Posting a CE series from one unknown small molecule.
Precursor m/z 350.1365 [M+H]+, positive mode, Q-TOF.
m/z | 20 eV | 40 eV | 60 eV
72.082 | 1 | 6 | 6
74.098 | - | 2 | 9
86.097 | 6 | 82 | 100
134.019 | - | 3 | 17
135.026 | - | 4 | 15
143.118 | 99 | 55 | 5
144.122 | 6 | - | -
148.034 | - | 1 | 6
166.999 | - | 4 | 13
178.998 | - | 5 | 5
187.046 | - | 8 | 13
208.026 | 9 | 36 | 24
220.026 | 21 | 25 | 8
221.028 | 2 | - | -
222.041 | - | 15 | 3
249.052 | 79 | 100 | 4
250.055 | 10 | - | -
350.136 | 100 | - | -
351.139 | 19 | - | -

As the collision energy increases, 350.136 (C17H24N3OS2+) gives way to 86.097 (C5H12N+) as the dominant ion.
fragments	249.052 C12H13N2S2+; 222.041 C11H12NS2+; 220.026 C11H10NS2+; 208.026 C10H10NS2+; 143.118 C7H15N2O+; 135.026 C8H7S+; 134.019 C8H6S+; 86.097 C5H12N+
formula	C17H23N3OS2
smiles	CCN(CC)C(=O)CN1CCc2sc(-c3csc(C)n3)cc2C1
